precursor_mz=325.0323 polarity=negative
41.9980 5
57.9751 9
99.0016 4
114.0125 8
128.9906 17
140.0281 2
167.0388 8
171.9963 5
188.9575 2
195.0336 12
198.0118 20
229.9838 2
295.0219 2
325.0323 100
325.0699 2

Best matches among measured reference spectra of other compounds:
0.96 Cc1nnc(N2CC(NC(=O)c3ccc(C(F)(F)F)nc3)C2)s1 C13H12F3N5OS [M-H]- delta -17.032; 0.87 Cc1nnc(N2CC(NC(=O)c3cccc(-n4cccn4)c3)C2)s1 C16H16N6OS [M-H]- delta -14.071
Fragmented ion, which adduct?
[M-H]-
Elemental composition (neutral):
C13H12ClFN4OS
Propose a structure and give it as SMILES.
C1(NC(=O)c2cc(F)cc(Cl)c2)CN(c2nnc(C)s2)C1
Common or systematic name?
3-Chloro-5-fluoro-N-[1-(5-methyl-1,3,4-thiadiazol-2-yl)azetidin-3-yl]benzamide
MS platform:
Orbitrap ID-X
Which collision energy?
NCE 20
